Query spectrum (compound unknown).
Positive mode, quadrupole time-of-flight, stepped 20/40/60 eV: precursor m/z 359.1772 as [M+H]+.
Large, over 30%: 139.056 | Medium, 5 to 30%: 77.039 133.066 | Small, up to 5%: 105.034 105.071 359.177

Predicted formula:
C20H23FN2O3
Molecular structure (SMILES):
COc1ccc(CN(C)CC(=O)NC2CCOc3ccccc32)cc1F
